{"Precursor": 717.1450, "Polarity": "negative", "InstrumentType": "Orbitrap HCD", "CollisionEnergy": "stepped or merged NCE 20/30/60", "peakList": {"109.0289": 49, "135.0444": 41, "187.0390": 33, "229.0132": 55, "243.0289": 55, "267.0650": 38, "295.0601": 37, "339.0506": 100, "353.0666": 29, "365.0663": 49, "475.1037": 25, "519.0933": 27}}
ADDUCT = [M-H]-
NEUTRAL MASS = 718.1534
PRECURSOR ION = C36H29O16-
FRAGMENTS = 339.0506 C18H11O7-; 243.0289 C13H7O5-; 229.0132 C12H5O5-
FORMULA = C36H30O16
CLASS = Aryltetralin lignans
NP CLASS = Shikimates and Phenylpropanoids; Lignans
SMILES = O=C(OC(Cc1ccc(O)c(O)c1)C(=O)O)C1=Cc2cc(O)c(O)cc2C(c2ccc(O)c(O)c2)C1C(=O)OC(Cc1ccc(O)c(O)c1)C(=O)O
NAME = Rabdosiin
